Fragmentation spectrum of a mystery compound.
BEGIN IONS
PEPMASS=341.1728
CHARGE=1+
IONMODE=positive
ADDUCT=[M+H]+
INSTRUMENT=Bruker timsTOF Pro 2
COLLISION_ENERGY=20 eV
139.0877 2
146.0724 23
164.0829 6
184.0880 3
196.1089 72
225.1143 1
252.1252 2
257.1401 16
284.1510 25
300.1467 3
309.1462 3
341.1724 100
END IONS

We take [M+H]+, so the intact neutral weighs 341.1728 - 1.0073 = 340.1655 Da.
Candidates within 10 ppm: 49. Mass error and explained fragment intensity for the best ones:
C17H20N6O2 +2.2 ppm, 100%
C12H21ClN10 +4.7 ppm, 94%
C12H20F4N6O +6.0 ppm, 94%
C16H24N2O6 +6.1 ppm, 98%
Selected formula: C17H20N6O2 (error +2.2 ppm, RDBE 11).
Can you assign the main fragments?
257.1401 C14H17N4O+, loss of C3H4N2O
196.1089 C9H14N3O2+, loss of C8H7N3
164.0829 C8H10N3O+, loss of C9H11N3O
146.0724 C8H8N3+, loss of C9H13N3O2
Confirmed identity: 3-{2-[(2S,4R)-4-methoxy-1-[(4-methyl-1,2,5-oxadiazol-3-yl)methyl]pyrrolidin-2-yl]-1H-imidazol-4-yl}pyridine, C17H20N6O2, COC1CC(c2nc(-c3cccnc3)c[nH]2)N(Cc2nonc2C)C1
